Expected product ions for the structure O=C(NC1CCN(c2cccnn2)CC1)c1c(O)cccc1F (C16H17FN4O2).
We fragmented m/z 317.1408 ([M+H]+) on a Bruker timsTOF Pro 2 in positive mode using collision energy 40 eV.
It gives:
Intense, > 30 %: [108.0563 / 162.1031 [C9H12N3+] / 179.1297 [C9H15N4+]]
Moderate, 5–30 %: [134.0717 [C7H8N3+] / 139.0195 [C7H4FO2+]]
Faint, ≤ 5 %: [81.0452 [C4H5N2+] / 124.0879 / 136.0875 [C7H10N3+]]
Ion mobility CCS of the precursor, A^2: 176.5
